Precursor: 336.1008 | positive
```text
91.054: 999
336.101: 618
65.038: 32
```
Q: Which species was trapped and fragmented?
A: [M+H]+
Q: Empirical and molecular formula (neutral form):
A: C18H14ClN5
Q: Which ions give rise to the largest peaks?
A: 91.054 C7H7+
Q: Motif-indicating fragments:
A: 91.054 = benzyl/tropylium
Q: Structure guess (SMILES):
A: Clc1ccc(-n2ncc3c(NCc4ccccc4)ncnc32)cc1
Q: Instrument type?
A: Orbitrap ID-X
Q: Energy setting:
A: NCE 20/45/60 merged
